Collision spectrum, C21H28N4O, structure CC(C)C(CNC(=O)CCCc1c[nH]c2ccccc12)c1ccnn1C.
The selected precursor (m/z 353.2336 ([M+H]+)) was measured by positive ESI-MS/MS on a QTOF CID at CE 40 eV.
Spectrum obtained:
30-100%: 130.0656, 168.1498, 186.0916
5-30%: 95.0606, 98.0967, 139.1233, 144.0813, 151.1232, 158.0967, 168.0812
0-5%: 117.0573, 167.0735
